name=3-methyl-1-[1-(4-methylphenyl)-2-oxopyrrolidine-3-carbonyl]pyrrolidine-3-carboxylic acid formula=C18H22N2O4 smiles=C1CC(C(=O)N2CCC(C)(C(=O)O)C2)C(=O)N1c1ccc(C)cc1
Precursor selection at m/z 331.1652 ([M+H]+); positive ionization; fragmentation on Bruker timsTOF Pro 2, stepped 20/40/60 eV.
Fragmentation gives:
30-100% | 84.082; 174.092; 285.160; 331.166
5-30% | 118.066; 130.087; 146.097; 147.118
Ion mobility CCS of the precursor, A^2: 181.3
